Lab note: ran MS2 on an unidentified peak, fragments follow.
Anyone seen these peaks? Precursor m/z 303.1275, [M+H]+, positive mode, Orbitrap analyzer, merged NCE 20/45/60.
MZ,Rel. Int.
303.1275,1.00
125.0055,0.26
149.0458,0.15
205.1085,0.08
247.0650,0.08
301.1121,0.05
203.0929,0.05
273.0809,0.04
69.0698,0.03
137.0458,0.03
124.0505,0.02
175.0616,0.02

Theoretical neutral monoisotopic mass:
302.1201
What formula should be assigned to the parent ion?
C15H19N4OS+
What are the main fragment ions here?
247.0650 C11H11N4OS+; 205.1085 C10H13N4O+; 203.0929 C10H11N4O+; 149.0458 C6H5N4O+; 125.0055 C6H5OS+
Which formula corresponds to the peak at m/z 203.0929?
C10H11N4O+
Neutral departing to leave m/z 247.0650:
C4H8
Best-fit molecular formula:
C15H18N4OS
What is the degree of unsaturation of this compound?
9
What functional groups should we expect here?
amide; aniline nitrogen; piperidine; thiophene; pyrimidine
Best-matching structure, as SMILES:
Cc1ccsc1C(=O)Nc1cnc(N2CCCCC2)nc1
What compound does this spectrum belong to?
3-METHYL-N-[2-(PIPERIDIN-1-YL)PYRIMIDIN-5-YL]THIOPHENE-2-CARBOXAMIDE
